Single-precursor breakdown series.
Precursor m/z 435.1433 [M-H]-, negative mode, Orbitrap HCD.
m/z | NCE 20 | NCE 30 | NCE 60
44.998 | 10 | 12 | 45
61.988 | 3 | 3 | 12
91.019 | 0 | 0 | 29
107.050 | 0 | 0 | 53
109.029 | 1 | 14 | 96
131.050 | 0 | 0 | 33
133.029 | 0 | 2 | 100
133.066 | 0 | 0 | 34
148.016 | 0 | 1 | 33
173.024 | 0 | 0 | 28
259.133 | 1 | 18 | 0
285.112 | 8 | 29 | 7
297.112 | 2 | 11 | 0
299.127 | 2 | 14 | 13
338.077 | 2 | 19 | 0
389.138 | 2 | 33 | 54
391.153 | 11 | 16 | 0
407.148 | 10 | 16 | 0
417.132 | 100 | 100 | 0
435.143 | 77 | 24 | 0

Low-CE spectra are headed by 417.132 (C25H21O6-); high-CE spectra are headed by 133.029 (C8H5O2-).
Main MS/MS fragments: 417.132 C25H21O6-, 407.148 C24H23O6-, 391.153 C24H23O5-, 389.138 C24H21O5-, 338.077 C19H14O6-, 299.127 C18H19O4-, 297.112 C18H17O4-, 285.112 C17H17O4-. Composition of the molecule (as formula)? C25H24O7. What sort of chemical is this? Isoflavans. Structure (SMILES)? CC(C)=CCc1c2c(c(O)c3c1OC1Oc4cc(O)ccc4C1(O)C3=O)C=CC(C)(C)O2. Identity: Erysenegalensein J. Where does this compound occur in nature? Erythrina senegalensis.
